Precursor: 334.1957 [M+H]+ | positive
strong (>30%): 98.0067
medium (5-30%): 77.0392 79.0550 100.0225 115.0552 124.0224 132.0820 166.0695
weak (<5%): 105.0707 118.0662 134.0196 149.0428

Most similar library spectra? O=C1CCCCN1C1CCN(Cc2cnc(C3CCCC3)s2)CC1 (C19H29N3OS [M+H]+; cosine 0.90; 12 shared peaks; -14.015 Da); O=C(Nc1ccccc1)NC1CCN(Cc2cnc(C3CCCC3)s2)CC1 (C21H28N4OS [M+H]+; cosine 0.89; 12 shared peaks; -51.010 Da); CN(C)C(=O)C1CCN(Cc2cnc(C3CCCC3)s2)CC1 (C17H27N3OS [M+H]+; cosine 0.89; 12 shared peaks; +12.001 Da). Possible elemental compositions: C13H22F3N7 (-1.4 ppm), C16H32NO2PS (-2.1 ppm), C12H26F3N3O4 (+2.6 ppm), C18H27N3OS (+2.8 ppm), C8H25F2N9OS (+4.0 ppm); 27 CHNOPSFCl formulas within 10 ppm. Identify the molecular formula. C18H27N3OS. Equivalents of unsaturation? 7. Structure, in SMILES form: O=C(NC1CCN(Cc2cnc(C3CCCC3)s2)CC1)C1CC1. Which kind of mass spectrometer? Bruker timsTOF Pro 2. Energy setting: 60 eV. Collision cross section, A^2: 185.6.
